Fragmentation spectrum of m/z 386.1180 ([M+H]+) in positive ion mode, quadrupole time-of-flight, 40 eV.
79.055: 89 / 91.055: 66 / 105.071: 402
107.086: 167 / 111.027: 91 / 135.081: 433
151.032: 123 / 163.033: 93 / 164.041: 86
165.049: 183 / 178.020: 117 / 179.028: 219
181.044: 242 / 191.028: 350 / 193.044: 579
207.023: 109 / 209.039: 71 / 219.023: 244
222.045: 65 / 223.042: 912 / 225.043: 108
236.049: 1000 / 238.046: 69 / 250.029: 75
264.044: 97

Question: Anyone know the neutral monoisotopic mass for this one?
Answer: 385.1096
Question: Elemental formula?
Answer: C19H19N3O4S
Question: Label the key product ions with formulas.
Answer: 219.023 C10H7N2O2S+, 193.044 C9H9N2OS+, 191.028 C9H7N2OS+, 181.044 C8H9N2OS+, 179.028 C8H7N2OS+, 165.049 C8H9N2S+, 135.081 C9H11O+, 105.071 C8H9+
Question: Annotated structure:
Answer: Cc1ccc(OCC(=O)Nc2nc(-c3cc(C(N)=O)oc3C)cs2)cc1C
